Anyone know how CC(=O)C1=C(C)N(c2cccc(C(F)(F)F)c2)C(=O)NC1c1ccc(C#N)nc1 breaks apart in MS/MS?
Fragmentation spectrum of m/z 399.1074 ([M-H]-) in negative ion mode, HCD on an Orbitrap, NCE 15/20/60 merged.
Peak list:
41.9982: 9% = CNO-, 103.0299: 26% = C6H3N2-, 156.0328: 3%, 160.0378: 11% = C7H5F3N-, 169.0407: 3%, 195.0560: 4% = C12H7N2O-, 210.0534: 2% = C11H7F3N-, 212.0824: 4% = C12H10N3O-, 310.0599: 3% = C17H7F3N3-, 312.0747: 8% = C17H9F3N3-, 314.0900: 3% = C17H11F3N3-, 356.1000: 100% = C19H13F3N3O-
